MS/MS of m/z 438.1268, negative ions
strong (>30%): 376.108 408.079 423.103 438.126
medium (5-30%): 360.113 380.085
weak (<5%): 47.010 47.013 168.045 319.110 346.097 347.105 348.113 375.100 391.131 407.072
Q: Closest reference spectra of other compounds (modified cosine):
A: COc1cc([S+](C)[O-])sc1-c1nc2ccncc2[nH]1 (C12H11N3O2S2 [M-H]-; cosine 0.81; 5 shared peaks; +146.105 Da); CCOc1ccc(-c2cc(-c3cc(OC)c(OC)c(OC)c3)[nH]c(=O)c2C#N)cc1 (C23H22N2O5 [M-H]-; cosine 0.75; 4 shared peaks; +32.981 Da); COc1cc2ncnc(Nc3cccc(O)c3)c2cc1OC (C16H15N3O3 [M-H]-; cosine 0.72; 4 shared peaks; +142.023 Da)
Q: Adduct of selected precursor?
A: [M-H]-
Q: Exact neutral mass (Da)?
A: 439.1354
Q: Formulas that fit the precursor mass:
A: C13H23ClF5N7S (-0.8 ppm), C26H21N3O2S (-3.1 ppm), C16H32Cl2FNO5S (-4.9 ppm); 123 CHNOPSFCl formulas within 5 ppm
Q: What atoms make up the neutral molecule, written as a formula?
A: C26H21N3O2S
Q: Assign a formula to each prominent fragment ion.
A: 423.103 C25H17N3O2S-, 408.079 C24H14N3O2S-, 380.085 C23H14N3OS-, 360.113 C24H14N3O-
Q: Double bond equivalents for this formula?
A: 18
Q: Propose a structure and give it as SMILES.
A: c1cc(OC)cc2ccc(-c3nc(-c4ccc([S+](C)[O-])cc4)[nH]c3-c3ccncc3)cc12
Q: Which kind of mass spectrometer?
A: Orbitrap ID-X, MSn scans merged into one pseudo-MS2
Q: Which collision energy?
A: NCE 20/30/40/60 merged
